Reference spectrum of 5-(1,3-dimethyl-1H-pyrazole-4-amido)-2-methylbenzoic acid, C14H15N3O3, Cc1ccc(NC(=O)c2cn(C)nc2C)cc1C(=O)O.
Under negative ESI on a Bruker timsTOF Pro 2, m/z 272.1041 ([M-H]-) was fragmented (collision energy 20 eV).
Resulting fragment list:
**above 30% of base peak** 187.088 / 228.114 [C13H14N3O-] / 95.062 [C5H7N2-] / 130.067 / 272.103 [C14H14N3O3-]
**5-30%** 106.067 [C7H8N-] / 171.092 / 93.046 [C5H5N2-]
